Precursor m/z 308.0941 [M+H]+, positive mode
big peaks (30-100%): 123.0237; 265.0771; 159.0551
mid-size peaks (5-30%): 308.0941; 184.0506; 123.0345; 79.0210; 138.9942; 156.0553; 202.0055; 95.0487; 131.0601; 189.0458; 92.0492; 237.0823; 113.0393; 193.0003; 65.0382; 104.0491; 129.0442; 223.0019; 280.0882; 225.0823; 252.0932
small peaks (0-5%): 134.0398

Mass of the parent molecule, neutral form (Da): 307.0869
Which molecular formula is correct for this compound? C16H10FN5O
Best-matching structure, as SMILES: Fc1ccccc1-c1oncc1-c1nnnn1-c1ccccc1
Instrument: Orbitrap ID-X
Which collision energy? stepped or merged NCE 20/30/60
